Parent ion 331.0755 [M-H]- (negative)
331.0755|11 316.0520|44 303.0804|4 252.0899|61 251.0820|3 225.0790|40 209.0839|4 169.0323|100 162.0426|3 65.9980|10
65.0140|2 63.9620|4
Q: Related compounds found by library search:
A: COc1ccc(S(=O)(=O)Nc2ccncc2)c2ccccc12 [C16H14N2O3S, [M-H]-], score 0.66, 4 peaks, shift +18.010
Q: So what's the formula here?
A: C16H16N2O4S
Q: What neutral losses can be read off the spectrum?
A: CH3 (a methyl radical) to 316.0520; CO (carbon monoxide) to 303.0804
Q: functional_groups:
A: aniline nitrogen, sulfonamide, benzene ring
Q: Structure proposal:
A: c1(CC)ccc(S(=O)(=O)Nc2ccc3c(c2)oc(=O)n3C)cc1
Q: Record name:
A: 4-ETHYL-N-(3-METHYL-2-OXO-2,3-DIHYDRO-1,3-BENZOXAZOL-6-YL)BENZENE-1-SULFONAMIDE
Q: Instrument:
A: Orbitrap ID-X
Q: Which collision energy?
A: NCE 45%
